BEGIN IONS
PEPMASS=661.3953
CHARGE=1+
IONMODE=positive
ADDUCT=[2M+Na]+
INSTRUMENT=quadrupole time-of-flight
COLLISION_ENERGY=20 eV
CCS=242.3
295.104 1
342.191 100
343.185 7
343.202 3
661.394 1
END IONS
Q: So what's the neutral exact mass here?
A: 319.2008
Q: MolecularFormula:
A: C16H25N5O2
